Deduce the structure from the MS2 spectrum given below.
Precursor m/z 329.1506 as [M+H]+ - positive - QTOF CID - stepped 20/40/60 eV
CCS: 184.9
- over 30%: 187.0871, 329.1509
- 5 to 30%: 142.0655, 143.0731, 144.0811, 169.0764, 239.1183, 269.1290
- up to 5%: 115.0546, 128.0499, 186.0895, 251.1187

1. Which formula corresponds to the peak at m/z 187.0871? C11H11N2O+
2. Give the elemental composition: C18H20N2O4
3. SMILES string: Cc1ccc2cc(C(=O)NC3(CC(=O)O)CCOCC3)ccc2n1
